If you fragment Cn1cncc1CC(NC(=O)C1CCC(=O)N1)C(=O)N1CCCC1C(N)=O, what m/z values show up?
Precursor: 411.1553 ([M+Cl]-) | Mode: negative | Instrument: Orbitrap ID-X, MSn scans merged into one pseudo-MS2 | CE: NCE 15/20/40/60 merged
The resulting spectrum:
peakList:
- [41.9983, 0.05, "CNO-"]
- [109.0404, 0.04, "C5H5N2O-"]
- [113.0720, 0.04, "C5H9N2O-"]
- [127.0511, 0.10, "C5H7N2O2-"]
- [159.0306, 0.05]
- [166.0380, 0.06]
- [178.0619, 0.09, "C8H8N3O2-"]
- [218.0929, 0.04, "C11H12N3O2-"]
- [247.1192, 0.02, "C12H15N4O2-"]
- [261.0983, 0.11, "C12H13N4O3-"]
- [262.1063, 0.05]
- [357.1668, 0.03, "C17H21N6O3-"]
- [375.1771, 1.00, "C17H23N6O4-"]
- [411.1536, 0.17]
